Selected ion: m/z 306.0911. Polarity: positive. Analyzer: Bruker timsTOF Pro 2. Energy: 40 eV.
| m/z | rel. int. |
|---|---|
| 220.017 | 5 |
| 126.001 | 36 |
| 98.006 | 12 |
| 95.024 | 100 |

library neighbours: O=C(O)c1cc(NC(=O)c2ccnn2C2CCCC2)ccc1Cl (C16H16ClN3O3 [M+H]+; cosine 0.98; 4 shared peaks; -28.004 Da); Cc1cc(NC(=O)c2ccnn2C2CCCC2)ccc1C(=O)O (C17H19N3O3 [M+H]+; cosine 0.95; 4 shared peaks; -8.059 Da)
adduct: [M+H]+
formula: C14H15N3O3S
fragments: 220.017 C9H6N3O2S+; 126.001 C5H4NOS+; 98.006 C4H4NS+; 95.024 C4H3N2O+
smiles: O=C(O)c1csc(NC(=O)c2ccnn2CC2CCC2)c1
